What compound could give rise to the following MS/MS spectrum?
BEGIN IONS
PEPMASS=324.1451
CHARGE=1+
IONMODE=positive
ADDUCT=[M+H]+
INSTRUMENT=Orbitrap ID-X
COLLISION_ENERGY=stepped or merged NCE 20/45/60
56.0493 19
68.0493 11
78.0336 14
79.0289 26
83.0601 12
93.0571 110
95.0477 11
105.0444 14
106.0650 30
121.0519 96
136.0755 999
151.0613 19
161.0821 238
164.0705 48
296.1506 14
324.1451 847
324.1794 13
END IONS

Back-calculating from [M+H]+, 324.1451 - 1.0073 yields a neutral mass of 323.1378 Da.
18 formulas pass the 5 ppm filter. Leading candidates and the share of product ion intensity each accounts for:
C17H17N5O2 -1.2 ppm, 100%
C12H18ClN9 +1.4 ppm, 93%
C9H19ClFN9O -2.1 ppm, 84%
C12H17F4N5O +2.8 ppm, 83%
C14H18FN5O3 -4.8 ppm, 100%
Coverage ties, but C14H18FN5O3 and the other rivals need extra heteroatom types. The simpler C17H17N5O2 is right (-1.2 ppm; RDBE 12).
What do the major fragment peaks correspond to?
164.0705 C9H10NO2+, loss of C8H8N4
161.0821 C8H9N4+, loss of C9H9NO2
136.0755 C8H10NO+, loss of C9H8N4O
106.0650 C7H8N+, loss of C10H10N4O2
93.0571 C6H7N+, loss of C11H11N4O2
Answer: 3-cyclopropyl-N-(4-methoxy-2-methylphenyl)-[1,2,4]triazolo[4,3-b]pyridazine-6-carboxamide; C17H17N5O2; c1(C)cc(OC)ccc1NC(=O)c1ccc2nnc(C3CC3)n2n1
